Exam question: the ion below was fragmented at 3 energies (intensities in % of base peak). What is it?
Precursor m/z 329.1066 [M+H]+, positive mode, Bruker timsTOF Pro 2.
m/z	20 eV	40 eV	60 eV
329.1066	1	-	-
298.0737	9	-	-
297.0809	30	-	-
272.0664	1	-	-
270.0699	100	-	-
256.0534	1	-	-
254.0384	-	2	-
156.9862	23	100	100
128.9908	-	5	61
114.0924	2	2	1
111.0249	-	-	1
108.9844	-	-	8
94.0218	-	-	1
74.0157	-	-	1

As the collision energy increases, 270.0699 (C13H14ClFNO2+) gives way to 156.9862 (C7H3ClFO+) as the dominant ion.
fragments	297.0809 C14H15ClFN2O2+; 270.0699 C13H14ClFNO2+; 156.9862 C7H3ClFO+; 128.9908 C6H3ClF+
formula	C15H18ClFN2O3
smiles	c1(F)ccc(C(=O)N2CCCC2(COC)C(=O)NC)c(Cl)c1
